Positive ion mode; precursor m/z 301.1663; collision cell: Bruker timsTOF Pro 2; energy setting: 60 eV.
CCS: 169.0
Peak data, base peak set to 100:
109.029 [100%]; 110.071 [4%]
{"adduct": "[M+H]+", "formula": "C16H20N4O2", "fragments": "110.071 C5H8N3+, 109.029 C6H5O2+", "smiles": "Cc1ccc(NC2CCN(C(=O)c3ccoc3C)CC2)nn1", "name": "6-methyl-N-[1-(2-methylfuran-3-carbonyl)piperidin-4-yl]pyridazin-3-amine"}
